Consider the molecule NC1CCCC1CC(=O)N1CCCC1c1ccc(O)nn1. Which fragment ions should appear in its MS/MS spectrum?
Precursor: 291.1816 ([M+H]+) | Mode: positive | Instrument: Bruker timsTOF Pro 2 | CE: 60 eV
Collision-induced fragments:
| m/z | rel. int. | ion |
|---|---|---|
| 147.0558 | 100 | C8H7N2O+ |
| 134.0479 | 99 | C7H6N2O+ |
| 149.0712 | 80 | C8H9N2O+ |
| 97.0399 | 53 | C4H5N2O+ |
| 79.0547 | 32 | C6H7+ |
| 81.0707 | 23 | C6H9+ |
| 135.0552 | 19 | C7H7N2O+ |
| 70.0653 | 17 | C4H8N+ |
| 94.0657 | 16 | C6H8N+ |
| 77.0391 | 11 | C6H5+ |
| 109.0655 | 10 | C7H9O+ |
| 119.0601 | 9 | C7H7N2+ |
| 80.0503 | 9 | C5H6N+ |
| 91.0544 | 7 | C7H7+ |
| 82.0657 | 7 | C5H8N+ |
| 121.0764 | 6 | C7H9N2+ |
| 137.0714 | 6 | C7H9N2O+ |
| 106.0521 | 6 | C6H6N2+ |
| 131.0606 | 6 | C8H7N2+ |
| 123.0559 | 5 | C6H7N2O+ |
CCS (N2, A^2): 173.3
